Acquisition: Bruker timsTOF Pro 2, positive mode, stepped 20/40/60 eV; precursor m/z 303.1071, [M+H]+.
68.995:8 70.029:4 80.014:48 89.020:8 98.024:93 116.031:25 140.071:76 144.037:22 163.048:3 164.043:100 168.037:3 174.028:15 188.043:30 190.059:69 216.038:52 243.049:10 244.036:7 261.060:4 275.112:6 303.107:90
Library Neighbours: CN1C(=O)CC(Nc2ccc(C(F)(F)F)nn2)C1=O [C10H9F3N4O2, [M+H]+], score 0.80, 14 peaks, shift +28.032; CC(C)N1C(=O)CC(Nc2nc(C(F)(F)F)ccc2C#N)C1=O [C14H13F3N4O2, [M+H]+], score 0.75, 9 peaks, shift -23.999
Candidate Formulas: C12H13F3N4O2 (+2.5 ppm), C15H12F2N4O (+6.3 ppm), C12H25Cl2O2P (+9.6 ppm); 48 CHNOPSFCl formulas within 10 ppm
Formula: C12H13F3N4O2
Fragments: 216.038 C8H5F3N3O+; 190.059 C7H7F3N3+; 164.043 C5H5F3N3+; 140.071 C7H10NO2+; 98.024 C4H4NO2+
Smiles: CC(C)N1C(=O)CC(Nc2ccc(C(F)(F)F)nn2)C1=O
